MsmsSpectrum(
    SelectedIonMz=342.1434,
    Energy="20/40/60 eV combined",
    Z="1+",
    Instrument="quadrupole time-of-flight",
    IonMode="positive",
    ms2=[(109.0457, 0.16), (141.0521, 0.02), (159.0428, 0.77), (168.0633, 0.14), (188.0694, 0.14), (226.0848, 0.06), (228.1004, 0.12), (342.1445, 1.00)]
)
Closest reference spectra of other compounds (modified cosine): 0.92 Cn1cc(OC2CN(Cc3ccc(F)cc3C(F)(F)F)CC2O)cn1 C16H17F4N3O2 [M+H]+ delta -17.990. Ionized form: [M+H]+. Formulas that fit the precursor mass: C13H28ClN3OS2 (-0.3 ppm), C16H18F3N3O2 (+3.0 ppm), C14H29ClNO2PS (+4.7 ppm), C18H25ClFNS (-5.6 ppm); 55 CHNOPSFCl formulas within 10 ppm. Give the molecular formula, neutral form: C16H18F3N3O2. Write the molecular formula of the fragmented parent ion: C16H19F3N3O2+. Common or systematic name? (3R,4R)-4-[(1-methyl-1H-pyrazol-4-yl)oxy]-1-{[2-(trifluoromethyl)phenyl]methyl}pyrrolidin-3-ol. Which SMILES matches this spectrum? Cn1cc(OC2CN(Cc3ccccc3C(F)(F)F)CC2O)cn1.
